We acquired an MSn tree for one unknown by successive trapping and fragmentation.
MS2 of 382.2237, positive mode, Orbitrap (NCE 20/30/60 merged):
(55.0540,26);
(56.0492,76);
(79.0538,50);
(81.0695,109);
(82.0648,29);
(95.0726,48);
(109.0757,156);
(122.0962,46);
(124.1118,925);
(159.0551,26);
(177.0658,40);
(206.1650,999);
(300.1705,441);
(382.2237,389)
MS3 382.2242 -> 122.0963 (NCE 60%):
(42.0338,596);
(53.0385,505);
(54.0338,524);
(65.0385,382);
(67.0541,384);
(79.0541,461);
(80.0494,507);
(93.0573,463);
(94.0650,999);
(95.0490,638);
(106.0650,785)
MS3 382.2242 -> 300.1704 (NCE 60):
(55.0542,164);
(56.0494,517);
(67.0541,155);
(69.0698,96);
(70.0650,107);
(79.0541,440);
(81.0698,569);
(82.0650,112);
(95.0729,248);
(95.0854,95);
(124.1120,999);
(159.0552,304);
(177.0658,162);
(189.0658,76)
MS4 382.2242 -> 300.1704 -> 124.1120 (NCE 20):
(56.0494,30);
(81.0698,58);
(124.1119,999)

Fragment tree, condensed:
C21H28N5O2+ -(C13H16N4O2)-> C8H12N+
C21H28N5O2+ -(C4H6N2)-> C17H22N3O2+ -(C9H8N2O2)-> C8H14N+
Give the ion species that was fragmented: [M+H]+
Identify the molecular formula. C21H27N5O2
Give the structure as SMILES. COc1ccc2c(=O)n(CC3CCN(CCn4cc(C)cn4)CC3)cnc2c1
